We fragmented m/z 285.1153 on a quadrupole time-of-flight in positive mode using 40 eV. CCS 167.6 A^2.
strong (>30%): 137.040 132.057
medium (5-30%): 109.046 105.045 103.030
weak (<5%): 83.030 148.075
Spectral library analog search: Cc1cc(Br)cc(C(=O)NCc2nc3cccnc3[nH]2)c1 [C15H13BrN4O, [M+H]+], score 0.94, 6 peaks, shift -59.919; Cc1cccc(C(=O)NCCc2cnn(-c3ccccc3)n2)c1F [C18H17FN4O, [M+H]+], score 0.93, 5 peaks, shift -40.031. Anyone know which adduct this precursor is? [M+H]+. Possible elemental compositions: C15H13FN4O (+2.4 ppm), C11H21FO5S (-4.7 ppm), C15H16N4S (-5.4 ppm), C9H15F3N4O3 (-5.6 ppm); 31 CHNOPSFCl formulas within 10 ppm. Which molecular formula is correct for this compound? C15H13FN4O. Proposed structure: n1cccc2nc(CNC(=O)c3cccc(C)c3F)[nH]c12.
